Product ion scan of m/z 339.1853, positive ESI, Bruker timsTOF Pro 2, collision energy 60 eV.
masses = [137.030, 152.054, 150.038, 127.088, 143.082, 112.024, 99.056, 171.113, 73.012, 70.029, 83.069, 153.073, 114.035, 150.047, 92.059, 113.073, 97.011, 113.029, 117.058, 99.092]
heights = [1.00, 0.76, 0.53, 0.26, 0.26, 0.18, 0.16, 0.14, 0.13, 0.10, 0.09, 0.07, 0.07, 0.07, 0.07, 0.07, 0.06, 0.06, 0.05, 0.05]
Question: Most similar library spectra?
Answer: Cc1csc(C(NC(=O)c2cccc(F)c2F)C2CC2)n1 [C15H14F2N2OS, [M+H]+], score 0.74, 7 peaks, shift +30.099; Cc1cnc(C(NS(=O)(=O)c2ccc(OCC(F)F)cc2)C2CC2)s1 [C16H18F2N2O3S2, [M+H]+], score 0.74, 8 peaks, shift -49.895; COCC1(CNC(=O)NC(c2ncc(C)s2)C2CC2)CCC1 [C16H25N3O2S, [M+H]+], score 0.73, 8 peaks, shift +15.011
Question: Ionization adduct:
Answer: [M+H]+
Question: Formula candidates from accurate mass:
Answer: C16H32ClO3P (+0.8 ppm), C16H26N4O2S (+1.1 ppm), C13H27FN4O3S (-2.3 ppm), C16H23FN4O3 (+7.7 ppm); 35 CHNOPSFCl formulas within 10 ppm
Question: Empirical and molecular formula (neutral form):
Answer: C16H26N4O2S
Question: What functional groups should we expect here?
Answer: tertiary amine, urea, thiazole
Question: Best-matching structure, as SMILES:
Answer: Cc1cnc(C(NC(=O)NCCN2CCCOCC2)C2CC2)s1
